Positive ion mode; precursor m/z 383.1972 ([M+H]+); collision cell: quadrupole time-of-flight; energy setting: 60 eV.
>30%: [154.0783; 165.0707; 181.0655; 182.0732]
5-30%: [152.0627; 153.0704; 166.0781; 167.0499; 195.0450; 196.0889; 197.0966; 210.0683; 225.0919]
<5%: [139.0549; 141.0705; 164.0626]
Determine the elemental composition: C22H26N2O4. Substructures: amide, alcohol, methoxy, benzene ring, pyrrolidine. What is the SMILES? CNC(=O)CC1CN(C(=O)c2cc(OC)ccc2-c2ccccc2C)CC1O.
